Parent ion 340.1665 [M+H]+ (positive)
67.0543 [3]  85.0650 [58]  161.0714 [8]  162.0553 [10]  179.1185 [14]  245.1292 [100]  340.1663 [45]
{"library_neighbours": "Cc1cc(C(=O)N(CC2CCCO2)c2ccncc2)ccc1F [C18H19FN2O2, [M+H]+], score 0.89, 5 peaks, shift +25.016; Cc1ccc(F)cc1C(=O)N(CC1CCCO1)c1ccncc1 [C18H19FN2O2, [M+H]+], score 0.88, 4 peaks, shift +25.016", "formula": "C19H21N3O3", "fragments": "245.1292 C14H17N2O2+, 179.1185 C10H15N2O+, 85.0650 C5H9O+", "name": "4-acetamido-N-[(oxolan-2-yl)methyl]-N-(pyridin-4-yl)benzamide", "smiles": "CC(=O)Nc1ccc(C(=O)N(CC2CCCO2)c2ccncc2)cc1", "instrument": "Bruker timsTOF Pro 2", "collision_energy": "20 eV", "ccs": "187.7"}
